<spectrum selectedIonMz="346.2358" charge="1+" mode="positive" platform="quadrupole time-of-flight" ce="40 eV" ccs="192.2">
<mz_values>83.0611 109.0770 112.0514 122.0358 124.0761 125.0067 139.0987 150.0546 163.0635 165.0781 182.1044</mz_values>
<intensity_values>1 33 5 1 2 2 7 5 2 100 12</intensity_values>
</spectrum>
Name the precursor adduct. [M+H]+. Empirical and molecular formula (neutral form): C17H27N7O. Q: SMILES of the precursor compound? Cc1nn(C(C)(C)C)cc1C(C)NC(=O)Nc1cnc(N(C)C)nc1.
